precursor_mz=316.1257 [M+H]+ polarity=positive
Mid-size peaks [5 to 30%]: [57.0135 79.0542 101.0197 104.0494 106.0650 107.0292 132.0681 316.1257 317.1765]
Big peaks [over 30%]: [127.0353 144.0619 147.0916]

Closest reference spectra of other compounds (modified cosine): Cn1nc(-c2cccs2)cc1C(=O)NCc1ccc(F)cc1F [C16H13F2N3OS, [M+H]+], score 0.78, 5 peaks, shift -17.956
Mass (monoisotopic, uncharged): 315.1183
Formula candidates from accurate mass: C11H23ClFN3O2S (+0.2 ppm), C17H15F2N3O (+0.3 ppm), C19H19ClFN (-1.8 ppm), C12H13N9O2 (-2.5 ppm), C10H22ClN3O6 (-4.1 ppm); 22 CHNOPSFCl formulas within 5 ppm
Give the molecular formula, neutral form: C17H15F2N3O
Give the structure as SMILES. C(=O)(NCc1c(F)cccc1F)Nc1cn(C)c2ccccc12
MS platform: Orbitrap ID-X, MSn scans merged into one pseudo-MS2
Energy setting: NCE 20/30/40/60 merged
